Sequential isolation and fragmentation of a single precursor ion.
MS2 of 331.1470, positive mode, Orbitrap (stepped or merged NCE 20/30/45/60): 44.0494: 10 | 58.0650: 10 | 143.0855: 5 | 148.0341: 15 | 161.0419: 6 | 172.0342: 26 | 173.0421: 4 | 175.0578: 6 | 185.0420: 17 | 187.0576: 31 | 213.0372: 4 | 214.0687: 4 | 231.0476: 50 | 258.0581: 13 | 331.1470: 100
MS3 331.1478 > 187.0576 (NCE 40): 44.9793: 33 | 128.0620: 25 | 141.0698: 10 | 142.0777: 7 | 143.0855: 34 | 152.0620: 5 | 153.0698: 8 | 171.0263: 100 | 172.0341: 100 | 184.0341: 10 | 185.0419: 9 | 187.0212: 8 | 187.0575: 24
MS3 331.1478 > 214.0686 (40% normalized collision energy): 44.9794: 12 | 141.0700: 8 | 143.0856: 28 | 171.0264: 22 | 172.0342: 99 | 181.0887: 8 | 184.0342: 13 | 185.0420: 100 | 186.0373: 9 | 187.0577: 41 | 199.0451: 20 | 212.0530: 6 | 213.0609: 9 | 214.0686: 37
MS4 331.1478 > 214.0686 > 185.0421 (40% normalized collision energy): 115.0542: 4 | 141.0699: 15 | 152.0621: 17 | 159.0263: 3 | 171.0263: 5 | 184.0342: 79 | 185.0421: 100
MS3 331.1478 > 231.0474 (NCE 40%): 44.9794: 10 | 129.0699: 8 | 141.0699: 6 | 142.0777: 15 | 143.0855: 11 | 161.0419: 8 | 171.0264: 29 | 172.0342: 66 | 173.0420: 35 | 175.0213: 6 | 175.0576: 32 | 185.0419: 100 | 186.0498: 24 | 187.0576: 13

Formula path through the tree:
C18H23N2O2S+ -(C6H12N2O2)-> C12H11S+
C18H23N2O2S+ -(C5H11NO2)-> C13H12NS+ -(CH3N)-> C12H9S+
C18H23N2O2S+ -(C5H12N2)-> C13H11O2S+
ADDUCT	[M+H]+
FORMULA	C18H22N2O2S
SMILES	N#CC(CCN(C)C)(C(=O)OCC)c1csc2ccc(C)cc12
NAME	ethyl 2-cyano-4-(dimethylamino)-2-(5-methyl-1-benzothien-3-yl)butanoate
